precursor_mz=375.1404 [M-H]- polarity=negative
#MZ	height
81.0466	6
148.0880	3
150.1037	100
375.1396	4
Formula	C19H22ClFN4O
Fragments	150.1037 C8H12N3-
Smiles	O=C(NCC1(c2ccc(F)cc2Cl)CC1)N1CCCC(c2ccn[nH]2)C1
Instrument	Bruker timsTOF Pro 2
Collision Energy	stepped 20/40/60 eV
Ccs	180.9
